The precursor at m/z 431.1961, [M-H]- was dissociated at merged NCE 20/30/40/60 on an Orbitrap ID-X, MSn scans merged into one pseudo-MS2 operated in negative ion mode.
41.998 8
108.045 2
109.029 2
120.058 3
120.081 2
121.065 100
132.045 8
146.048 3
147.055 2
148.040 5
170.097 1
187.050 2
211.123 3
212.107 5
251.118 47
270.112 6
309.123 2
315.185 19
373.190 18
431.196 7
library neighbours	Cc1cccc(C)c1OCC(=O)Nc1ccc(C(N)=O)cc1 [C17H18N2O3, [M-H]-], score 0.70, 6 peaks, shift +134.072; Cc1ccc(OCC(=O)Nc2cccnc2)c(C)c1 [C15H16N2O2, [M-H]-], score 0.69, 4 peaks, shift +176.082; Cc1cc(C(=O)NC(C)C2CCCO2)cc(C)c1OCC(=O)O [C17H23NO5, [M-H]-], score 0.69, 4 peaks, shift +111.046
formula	C26H28N2O4
precursor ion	C26H27N2O4-
fragments	373.190 C24H25N2O2-, 251.118 C16H15N2O-, 212.107 C14H14NO-, 211.123 C14H15N2-, 148.040 C8H6NO2-, 132.045 C8H6NO-, 121.065 C8H9O-, 41.998 CNO-
rdbe	14
smiles	Cc1cccc(C)c1OCC(=O)Nc1cccc(NC(=O)COc2c(C)cccc2C)c1
